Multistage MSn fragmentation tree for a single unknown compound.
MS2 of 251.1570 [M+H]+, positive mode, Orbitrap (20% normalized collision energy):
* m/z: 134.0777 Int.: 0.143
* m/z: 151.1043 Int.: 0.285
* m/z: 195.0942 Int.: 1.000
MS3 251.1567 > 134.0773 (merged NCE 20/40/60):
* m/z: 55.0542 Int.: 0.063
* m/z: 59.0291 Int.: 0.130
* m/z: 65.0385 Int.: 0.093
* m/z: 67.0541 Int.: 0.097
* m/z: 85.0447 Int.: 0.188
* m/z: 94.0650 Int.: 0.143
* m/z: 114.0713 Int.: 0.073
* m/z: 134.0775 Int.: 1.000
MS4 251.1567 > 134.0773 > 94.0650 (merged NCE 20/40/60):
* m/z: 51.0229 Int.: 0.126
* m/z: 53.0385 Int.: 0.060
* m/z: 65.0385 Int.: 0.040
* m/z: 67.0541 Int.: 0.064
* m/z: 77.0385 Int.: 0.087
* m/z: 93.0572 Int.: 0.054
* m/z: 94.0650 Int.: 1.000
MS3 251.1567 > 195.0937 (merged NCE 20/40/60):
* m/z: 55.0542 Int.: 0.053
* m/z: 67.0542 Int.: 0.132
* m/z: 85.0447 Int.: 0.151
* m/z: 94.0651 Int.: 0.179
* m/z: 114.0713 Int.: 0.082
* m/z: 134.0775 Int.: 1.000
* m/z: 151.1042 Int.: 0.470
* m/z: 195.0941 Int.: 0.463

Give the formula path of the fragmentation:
C11H21F2N2O2+ -(C5H11NO2)-> C6H10F2N+ -(F2H2)-> C6H8N+
C11H21F2N2O2+ -(C4H8)-> C7H13F2N2O2+
{"formula": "C11H20F2N2O2", "smiles": "CC(C)(C)OC(=O)NCC1CCC(F)(F)CN1"}
